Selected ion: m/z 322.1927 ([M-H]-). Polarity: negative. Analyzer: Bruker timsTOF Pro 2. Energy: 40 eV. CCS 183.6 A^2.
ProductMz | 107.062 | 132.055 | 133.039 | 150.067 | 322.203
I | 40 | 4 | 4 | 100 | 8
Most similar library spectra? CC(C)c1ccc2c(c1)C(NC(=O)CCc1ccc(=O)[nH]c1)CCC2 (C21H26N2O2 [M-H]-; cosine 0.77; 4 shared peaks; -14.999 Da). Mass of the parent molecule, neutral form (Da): 323.1998. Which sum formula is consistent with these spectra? C20H25N3O. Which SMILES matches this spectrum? CC1(C)CCc2ccccc2C(NC(=O)CCc2cncnc2)C1.
